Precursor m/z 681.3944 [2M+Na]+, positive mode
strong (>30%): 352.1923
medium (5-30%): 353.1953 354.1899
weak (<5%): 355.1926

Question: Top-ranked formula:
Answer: C17H31NO3S
Question: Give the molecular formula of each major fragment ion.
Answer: 352.1923 C17H31NNaO3S+
Question: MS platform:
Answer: Bruker timsTOF Pro 2
Question: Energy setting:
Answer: 60 eV
Question: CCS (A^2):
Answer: 280.6
